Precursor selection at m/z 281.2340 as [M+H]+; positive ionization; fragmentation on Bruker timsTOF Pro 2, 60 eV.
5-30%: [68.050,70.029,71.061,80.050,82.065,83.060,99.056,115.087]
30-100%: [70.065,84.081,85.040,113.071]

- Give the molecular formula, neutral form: C15H28N4O
- Write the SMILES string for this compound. CCN(CCNC(=O)N1CCN(C2CC2)CC1)C1CC1
